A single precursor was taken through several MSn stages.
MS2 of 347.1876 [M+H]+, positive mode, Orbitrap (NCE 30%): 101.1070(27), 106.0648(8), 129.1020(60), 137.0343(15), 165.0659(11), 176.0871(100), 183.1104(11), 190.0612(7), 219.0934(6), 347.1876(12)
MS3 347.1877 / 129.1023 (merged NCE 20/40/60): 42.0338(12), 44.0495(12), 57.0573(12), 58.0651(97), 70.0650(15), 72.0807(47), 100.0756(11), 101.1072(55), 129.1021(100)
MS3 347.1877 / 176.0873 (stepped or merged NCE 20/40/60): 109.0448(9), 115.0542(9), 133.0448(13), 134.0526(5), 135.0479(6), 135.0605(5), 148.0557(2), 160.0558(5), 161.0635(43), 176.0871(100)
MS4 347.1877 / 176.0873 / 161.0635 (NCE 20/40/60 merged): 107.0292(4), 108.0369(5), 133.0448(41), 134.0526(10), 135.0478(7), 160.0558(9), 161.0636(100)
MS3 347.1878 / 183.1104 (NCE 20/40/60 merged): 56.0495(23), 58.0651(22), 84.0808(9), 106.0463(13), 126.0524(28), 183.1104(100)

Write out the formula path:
C18H24FN4O2+, minus C12H11FN2O gives C6H13N2O+
C18H24FN4O2+, minus C7H13N3O2 gives C11H11FN+, minus CH3 gives C10H8FN+
What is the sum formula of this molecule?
C18H23FN4O2
Identify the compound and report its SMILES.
n1(C)cc(CCNC(=O)N2CC(=O)N(C)C(C)C2)c2ccc(F)cc21
